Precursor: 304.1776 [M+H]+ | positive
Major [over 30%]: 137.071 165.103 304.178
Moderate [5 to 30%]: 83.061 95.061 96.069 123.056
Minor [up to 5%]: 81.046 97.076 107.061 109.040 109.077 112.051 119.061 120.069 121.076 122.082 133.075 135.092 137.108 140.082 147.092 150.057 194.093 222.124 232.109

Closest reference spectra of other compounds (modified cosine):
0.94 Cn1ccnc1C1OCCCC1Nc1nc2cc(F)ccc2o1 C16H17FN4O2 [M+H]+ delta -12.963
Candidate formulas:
C12H22FN5O3 (-1.1 ppm), C7H23ClFN9O (+1.7 ppm), C15H21N5O2 (+2.6 ppm), C12H25ClF3N3 (+4.7 ppm); 14 CHNOPSFCl formulas within 10 ppm
Q: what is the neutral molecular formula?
C15H21N5O2
Proposed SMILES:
CCOc1cc(NC2CCCOC2c2nccn2C)ncn1
MS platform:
Bruker timsTOF Pro 2
Which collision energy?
stepped 20/40/60 eV
CCS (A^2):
172.7
